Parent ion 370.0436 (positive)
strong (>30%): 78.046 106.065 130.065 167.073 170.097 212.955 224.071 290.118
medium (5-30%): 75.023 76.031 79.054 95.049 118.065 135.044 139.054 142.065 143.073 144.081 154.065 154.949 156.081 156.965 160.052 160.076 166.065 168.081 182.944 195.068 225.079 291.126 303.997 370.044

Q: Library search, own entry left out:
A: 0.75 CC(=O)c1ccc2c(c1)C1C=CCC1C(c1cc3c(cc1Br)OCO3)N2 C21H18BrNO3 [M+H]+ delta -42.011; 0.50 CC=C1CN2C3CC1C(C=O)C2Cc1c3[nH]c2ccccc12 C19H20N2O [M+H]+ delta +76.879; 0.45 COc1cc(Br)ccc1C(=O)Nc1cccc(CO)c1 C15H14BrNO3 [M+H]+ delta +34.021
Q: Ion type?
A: [M+H]+
Q: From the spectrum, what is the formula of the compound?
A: C19H16BrNO2
Q: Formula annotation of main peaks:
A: 224.071 C14H10NO2+; 212.955 C8H6BrO2+; 106.065 C7H8N+
Q: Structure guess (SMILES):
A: Brc1cc2c(cc1C1Nc3ccccc3C3C=CCC31)OCO2
Q: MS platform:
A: Orbitrap ID-X, MSn scans merged into one pseudo-MS2
Q: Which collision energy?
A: stepped or merged NCE 20/30/40/60
